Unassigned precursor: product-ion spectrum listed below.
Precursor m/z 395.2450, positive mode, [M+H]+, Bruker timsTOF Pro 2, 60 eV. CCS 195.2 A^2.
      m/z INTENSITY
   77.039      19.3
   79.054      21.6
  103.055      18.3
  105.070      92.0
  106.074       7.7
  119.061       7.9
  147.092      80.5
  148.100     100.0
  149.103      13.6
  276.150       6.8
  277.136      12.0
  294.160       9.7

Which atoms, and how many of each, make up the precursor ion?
C23H31N4O2+
Assigned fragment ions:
148.100 C9H12N2+; 147.092 C9H11N2+; 105.070 C8H9+; 79.054 C6H7+; 77.039 C6H5+
m/z 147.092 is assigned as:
C9H11N2+
So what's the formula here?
C23H30N4O2
Which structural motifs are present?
amide, tertiary amine, aniline nitrogen, benzene ring, pyridine, morpholine, pyrrolidine
Annotation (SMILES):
c1(C(=O)NCc2cccc(CN3CCOC(C)C3)c2)cc(N2CCCC2)ccn1
